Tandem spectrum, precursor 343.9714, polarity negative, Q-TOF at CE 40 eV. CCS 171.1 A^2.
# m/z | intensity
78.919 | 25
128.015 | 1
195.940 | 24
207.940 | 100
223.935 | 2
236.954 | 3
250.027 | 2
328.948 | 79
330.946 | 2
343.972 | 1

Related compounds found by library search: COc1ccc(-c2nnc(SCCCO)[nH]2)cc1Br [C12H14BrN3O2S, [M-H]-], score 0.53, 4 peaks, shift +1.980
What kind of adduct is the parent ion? [M-H]-
What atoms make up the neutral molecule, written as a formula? C11H12BrN3O3S
Best-matching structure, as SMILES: CCS(=O)(=O)c1nnc(-c2ccc(OC)c(Br)c2)[nH]1
